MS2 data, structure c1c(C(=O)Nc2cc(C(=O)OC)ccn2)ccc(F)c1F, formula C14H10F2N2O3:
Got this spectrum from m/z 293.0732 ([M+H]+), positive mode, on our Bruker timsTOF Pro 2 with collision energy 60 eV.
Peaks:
S, 30-100% at m/z 113.020 [C6H3F2+].
M, 5-30% at m/z 76.018 [C5H2N+] 108.045 [C6H6NO+] 141.015 [C7H3F2O+] 141.026.
W, 0-5% at m/z 63.023 [C5H3+] 78.034 [C5H4N+] 93.014 [C6H2F+] 93.021 [C5H3NO+] 104.013 [C6H2NO+].
